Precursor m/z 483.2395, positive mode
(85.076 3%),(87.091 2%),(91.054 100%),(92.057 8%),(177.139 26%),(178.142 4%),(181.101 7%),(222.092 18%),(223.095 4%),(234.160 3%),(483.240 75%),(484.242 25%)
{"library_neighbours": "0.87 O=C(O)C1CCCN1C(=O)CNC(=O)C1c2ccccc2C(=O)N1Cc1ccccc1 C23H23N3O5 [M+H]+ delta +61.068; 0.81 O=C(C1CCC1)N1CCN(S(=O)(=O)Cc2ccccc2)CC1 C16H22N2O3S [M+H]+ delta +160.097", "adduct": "[M+H]+", "candidate_formulas": "C29H30N4O3 (+0.9 ppm), C14H35FN6O11 (-5.3 ppm), C15H31FN10O7 (-8.1 ppm), C15H32FN10O5P (+9.0 ppm); 206 CHNOPSFCl formulas within 10 ppm", "formula": "C29H30N4O3", "precursor_ion": "C29H31N4O3+", "diagnostic_ions": "91.054 = benzyl/tropylium", "rdbe": "17", "smiles": "O=C(NCC(=O)N1CCN(Cc2ccccc2)CC1)C1c2ccccc2C(=O)N1Cc1ccccc1", "instrument": "Bruker timsTOF Pro 2", "collision_energy": "20/40/60 eV combined", "ccs": "206.5"}
